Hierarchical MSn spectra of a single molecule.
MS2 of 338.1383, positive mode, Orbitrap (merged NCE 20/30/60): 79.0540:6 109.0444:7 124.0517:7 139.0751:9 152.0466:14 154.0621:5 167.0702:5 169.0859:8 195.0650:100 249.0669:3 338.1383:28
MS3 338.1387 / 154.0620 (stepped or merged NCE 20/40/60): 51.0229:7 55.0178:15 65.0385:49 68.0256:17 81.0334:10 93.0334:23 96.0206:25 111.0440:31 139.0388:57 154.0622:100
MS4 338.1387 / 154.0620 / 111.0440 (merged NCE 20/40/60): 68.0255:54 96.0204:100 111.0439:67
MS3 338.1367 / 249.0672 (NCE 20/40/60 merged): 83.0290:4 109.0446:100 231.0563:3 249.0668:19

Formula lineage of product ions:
C20H20NO4+, minus C12H10NO gives C8H10O3+, minus C2H3O gives C6H7O2+
Q: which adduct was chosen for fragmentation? [M+H]+. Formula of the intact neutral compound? C20H19NO4. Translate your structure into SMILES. COc1cc(C(=O)Nc2ccc3ccccc3c2)cc(OC)c1OC.
